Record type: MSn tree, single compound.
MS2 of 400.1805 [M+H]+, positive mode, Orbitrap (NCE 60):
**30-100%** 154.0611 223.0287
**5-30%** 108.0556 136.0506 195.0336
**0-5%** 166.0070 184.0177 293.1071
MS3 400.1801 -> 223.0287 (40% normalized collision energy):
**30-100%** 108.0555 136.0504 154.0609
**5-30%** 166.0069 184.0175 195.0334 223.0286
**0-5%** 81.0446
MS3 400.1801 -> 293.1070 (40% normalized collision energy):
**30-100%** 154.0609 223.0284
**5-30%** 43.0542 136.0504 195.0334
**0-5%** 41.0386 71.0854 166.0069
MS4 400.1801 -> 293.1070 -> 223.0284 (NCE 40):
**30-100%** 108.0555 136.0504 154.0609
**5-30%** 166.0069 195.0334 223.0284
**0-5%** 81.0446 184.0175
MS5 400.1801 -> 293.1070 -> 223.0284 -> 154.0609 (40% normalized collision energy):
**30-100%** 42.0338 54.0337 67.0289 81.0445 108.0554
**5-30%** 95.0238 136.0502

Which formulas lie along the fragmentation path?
C20H26N5O2S+ -(C12H19N)-> C8H7N4O2S+
C20H26N5O2S+ -(C7H9N)-> C13H17N4O2S+ -(C5H10)-> C8H7N4O2S+
1. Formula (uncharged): C20H25N5O2S
2. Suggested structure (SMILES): CC(C)CCn1c(SCC(=O)N(C)c2ccccc2)nc2cn(C)nc2c1=O
